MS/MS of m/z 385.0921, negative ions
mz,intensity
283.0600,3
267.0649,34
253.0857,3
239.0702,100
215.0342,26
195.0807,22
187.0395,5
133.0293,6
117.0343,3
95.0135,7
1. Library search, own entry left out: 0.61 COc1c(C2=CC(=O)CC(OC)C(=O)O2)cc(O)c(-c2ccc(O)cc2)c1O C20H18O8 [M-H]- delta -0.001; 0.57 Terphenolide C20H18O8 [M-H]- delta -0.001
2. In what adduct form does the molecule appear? [M-H]-
3. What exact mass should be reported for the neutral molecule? 386.1002
4. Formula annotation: C20H18O8
5. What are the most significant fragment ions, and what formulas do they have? 267.0649 C16H11O4-, 239.0702 C15H11O3-, 215.0342 C12H7O4-, 195.0807 C14H11O-, 95.0135 C5H3O2-
6. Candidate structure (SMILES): COc1cc(C2=CC(=O)OC2CC(=O)O)c(OC)c(O)c1-c1ccc(O)cc1
7. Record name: 2-[3-[3-hydroxy-4-(4-hydroxyphenyl)-2,5-dimethoxyphenyl]-5-oxo-2H-furan-2-yl]acetic acid
8. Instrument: Orbitrap ID-X
9. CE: NCE 60
